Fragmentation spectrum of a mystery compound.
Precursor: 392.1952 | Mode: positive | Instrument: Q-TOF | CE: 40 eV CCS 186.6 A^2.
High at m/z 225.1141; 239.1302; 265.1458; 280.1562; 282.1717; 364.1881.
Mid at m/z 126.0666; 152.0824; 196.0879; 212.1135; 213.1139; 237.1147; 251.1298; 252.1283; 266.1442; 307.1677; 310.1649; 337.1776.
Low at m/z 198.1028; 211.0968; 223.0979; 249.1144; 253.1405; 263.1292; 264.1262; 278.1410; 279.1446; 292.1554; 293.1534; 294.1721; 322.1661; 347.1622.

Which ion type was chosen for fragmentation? [M+H]+. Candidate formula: C19H21N9O. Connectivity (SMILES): O=C(Cn1cnnn1)N1CCN(c2nc(-c3cccnc3)nc3c2CCC3)CC1.
